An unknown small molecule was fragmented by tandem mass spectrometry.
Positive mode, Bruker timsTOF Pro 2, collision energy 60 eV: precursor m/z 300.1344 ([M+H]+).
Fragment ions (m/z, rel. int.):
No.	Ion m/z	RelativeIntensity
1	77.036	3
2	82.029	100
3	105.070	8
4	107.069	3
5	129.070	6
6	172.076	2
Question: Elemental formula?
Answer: C16H17N3O3
Question: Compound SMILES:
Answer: CC1Cc2ccccc2N1C(=O)Cn1ccc(=O)n(C)c1=O
